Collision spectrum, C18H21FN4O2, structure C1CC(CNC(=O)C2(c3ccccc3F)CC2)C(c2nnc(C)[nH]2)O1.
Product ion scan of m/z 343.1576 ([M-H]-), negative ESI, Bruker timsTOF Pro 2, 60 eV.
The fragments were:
peak 95.031 I=5 <C6H4F->, peak 110.036 I=8 <C4H4N3O->, peak 115.055 I=37 <C9H7->, peak 116.051 I=23 <C8H6N->, peak 122.073 I=69,
peak 130.067 I=56, peak 157.053 I=8, peak 158.061 I=100 <C10H8NO->
CCS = 179.3
